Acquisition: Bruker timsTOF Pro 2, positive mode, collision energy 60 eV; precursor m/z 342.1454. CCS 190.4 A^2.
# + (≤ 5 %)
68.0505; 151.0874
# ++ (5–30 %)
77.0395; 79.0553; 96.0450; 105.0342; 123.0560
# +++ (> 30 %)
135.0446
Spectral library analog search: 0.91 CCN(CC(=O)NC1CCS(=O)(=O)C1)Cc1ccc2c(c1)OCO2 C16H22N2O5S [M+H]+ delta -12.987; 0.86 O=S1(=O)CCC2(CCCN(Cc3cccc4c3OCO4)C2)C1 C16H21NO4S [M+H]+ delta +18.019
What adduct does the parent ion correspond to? [M+H]+
Formula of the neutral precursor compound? C18H19N3O4
Write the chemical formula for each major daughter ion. 135.0446 C8H7O2+; 123.0560 C6H7N2O+; 105.0342 C7H5O+; 79.0553 C6H7+; 77.0395 C6H5+
The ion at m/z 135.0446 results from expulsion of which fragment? C10H13N3O2
Diagnostic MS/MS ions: 135.0446 = methylenedioxybenzyl or methoxybenzoyl, 77.0395 = phenyl
Candidate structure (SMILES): O=C(Cn1cnc(C2CCC2)cc1=O)NCc1ccc2c(c1)OCO2
